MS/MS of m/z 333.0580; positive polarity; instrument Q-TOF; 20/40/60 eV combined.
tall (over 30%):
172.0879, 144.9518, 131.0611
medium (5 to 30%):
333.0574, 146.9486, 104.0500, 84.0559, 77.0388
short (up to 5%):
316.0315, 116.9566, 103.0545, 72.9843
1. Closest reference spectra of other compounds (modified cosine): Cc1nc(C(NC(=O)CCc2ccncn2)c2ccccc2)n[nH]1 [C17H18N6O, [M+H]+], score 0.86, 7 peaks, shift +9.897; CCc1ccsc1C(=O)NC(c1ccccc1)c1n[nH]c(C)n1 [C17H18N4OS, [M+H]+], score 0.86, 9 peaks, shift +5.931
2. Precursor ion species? [M+H]+
3. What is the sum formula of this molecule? C15H13ClN4OS
4. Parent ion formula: C15H14ClN4OS+
5. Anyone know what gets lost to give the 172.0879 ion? C5H4ClNOS
6. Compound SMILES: Cc1nc(C(NC(=O)c2ccc(Cl)s2)c2ccccc2)n[nH]1
